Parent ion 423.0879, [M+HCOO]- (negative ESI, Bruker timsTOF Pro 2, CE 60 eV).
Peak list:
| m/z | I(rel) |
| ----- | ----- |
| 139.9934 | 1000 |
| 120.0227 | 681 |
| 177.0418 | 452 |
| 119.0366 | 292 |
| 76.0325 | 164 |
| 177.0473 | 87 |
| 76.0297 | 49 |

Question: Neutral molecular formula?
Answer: C17H18N2O6S
Question: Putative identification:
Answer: carbamoylmethyl 4-[(2-methoxyphenyl)(methyl)sulfamoyl]benzoate
Question: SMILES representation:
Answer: COc1ccccc1N(C)S(=O)(=O)c1ccc(C(=O)OCC(N)=O)cc1
